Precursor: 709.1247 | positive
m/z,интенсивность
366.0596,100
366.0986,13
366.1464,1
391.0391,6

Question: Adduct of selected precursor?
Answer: [2M+Na]+
Question: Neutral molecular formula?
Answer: C15H15F2NO4S
Question: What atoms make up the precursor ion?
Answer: C30H30F4N2NaO8S2+
Question: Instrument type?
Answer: Bruker timsTOF Pro 2
Question: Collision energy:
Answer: 20 eV
Question: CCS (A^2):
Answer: 234.9
